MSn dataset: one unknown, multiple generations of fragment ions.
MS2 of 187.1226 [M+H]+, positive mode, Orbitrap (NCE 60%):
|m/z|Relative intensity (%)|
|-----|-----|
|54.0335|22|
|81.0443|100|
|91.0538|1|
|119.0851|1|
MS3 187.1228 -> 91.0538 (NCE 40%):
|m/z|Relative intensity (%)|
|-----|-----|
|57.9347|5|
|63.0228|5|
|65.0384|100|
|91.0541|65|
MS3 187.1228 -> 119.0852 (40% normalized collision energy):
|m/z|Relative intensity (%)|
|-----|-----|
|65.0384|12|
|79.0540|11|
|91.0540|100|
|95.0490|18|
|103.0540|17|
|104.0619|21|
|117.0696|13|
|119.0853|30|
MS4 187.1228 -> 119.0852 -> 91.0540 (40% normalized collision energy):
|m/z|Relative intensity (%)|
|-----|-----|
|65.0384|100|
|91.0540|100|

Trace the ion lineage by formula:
C12H15N2+ -(C5H8N2)-> C7H7+
C12H15N2+ -(C3H4N2)-> C9H11+ -(C2H4)-> C7H7+
Question: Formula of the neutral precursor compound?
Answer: C12H14N2
Question: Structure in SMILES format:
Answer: Cc1cccc(Cc2cnc[nH]2)c1C
Question: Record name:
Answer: Detomidine
